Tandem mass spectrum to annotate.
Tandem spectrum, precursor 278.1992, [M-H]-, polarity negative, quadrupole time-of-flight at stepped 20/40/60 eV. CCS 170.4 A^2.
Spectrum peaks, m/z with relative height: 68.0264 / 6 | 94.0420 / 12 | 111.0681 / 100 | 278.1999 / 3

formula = C14H25N5O
name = 3-(4-cyclopentylbutan-2-yl)-1-[1-(1H-1,2,4-triazol-3-yl)ethyl]urea
smiles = CC(CCC1CCCC1)NC(=O)NC(C)c1nc[nH]n1
